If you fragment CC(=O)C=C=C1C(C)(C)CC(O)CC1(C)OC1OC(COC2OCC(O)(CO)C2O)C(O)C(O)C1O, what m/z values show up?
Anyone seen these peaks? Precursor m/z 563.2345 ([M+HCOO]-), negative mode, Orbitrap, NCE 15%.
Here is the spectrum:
89.0244|9.8 (C3H5O3-); 101.0243|17.2 (C4H5O3-); 149.0455|60.2 (C5H9O5-); 161.0454|9.1 (C6H9O5-)
221.0659|12.8 (C8H13O7-); 251.0763|6.2 (C9H15O8-); 293.0862|13.9 (C11H17O9-); 311.0967|100.0 (C11H19O10-)
